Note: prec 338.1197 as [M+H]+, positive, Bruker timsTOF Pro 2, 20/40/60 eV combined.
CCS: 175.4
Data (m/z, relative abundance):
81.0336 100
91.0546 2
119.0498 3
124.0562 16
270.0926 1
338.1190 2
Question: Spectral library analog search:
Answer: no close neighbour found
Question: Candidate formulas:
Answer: C20H16FNO3 (+3.0 ppm), C23H15NO2 (+6.4 ppm), C13H13F2N7O2 (+7.5 ppm), C15H14F3N5O (-7.8 ppm), C18H16ClN5 (+8.9 ppm); 63 CHNOPSFCl formulas within 10 ppm
Question: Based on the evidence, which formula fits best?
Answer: C20H16FNO3
Question: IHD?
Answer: 13
Question: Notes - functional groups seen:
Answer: amide; benzene ring; furan; aryl fluoride
Question: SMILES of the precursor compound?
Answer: O=C(C1Cc2ccccc2O1)N(Cc1ccco1)c1cccc(F)c1
